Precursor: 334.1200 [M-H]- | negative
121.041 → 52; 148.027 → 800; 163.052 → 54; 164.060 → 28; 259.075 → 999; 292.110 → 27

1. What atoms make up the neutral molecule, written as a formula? C19H17N3O3
2. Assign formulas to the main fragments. 163.052 C8H7N2O2-
3. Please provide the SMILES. COc1ccc(NC(C)=O)c(NC(=O)c2cccc3cccnc23)c1
4. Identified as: N-(2-acetamido-5-methoxyphenyl)quinoline-8-carboxamide
5. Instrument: Bruker timsTOF Pro 2
6. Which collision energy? 40 eV
7. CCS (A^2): 184.4
